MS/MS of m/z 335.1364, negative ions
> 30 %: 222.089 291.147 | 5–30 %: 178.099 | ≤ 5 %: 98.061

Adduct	[M-H]-
Neutral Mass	336.1434
Formula	C15H20N4O5
Fragments	291.147 C14H19N4O3-, 222.089 C10H12N3O3-, 178.099 C9H12N3O-
Rdbe	8
Groups	carboxylic acid; amide; morpholine; pyrazole
Smiles	O=C(Cn1cc(NC(=O)C2(C(=O)O)CCC2)cn1)N1CCOCC1
Instrument	Bruker timsTOF Pro 2
Collision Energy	20 eV
Ccs	184.5
